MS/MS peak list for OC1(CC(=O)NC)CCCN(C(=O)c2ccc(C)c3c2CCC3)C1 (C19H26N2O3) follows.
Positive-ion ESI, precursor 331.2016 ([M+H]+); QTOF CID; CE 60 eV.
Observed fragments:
> 30 %:
131.086 / 129.070 / 116.062 / 91.055
5–30 %:
159.083 / 159.078 / 128.063 / 115.055
Collision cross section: 179.5
